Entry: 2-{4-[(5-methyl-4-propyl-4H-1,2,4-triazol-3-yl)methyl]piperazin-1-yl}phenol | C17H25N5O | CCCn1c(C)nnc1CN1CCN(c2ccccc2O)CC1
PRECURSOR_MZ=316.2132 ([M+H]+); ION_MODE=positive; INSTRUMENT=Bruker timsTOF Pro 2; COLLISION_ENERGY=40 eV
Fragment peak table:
|| mass || RelativeIntensity (%) ||
|| 70.065 || 15 ||
|| 82.065 || 4 ||
|| 106.066 || 4 ||
|| 120.045 || 23 ||
|| 134.061 || 4 ||
|| 148.076 || 67 ||
|| 160.076 || 7 ||
|| 163.086 || 3 ||
|| 176.095 || 55 ||
|| 191.119 || 100 ||
CCS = 175.8
